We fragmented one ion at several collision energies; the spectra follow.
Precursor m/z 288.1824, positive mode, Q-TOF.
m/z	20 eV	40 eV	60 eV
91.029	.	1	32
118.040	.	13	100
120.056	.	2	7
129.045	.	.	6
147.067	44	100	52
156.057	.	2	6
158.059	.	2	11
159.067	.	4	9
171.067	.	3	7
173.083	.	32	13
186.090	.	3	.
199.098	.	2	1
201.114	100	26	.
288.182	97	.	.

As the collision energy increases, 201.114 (C11H13N4+) gives way to 118.040 (C6H4N3+) as the dominant ion.
By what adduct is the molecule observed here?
[M+H]+
Which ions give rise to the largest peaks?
201.114 C11H13N4+; 173.083 C9H9N4+; 147.067 C7H7N4+; 118.040 C6H4N3+; 91.029 C5H3N2+
Formula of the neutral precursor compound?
C15H21N5O
Structure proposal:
N#Cc1ccc(N2CCC(N3CCC(O)C3)CC2)nc1N
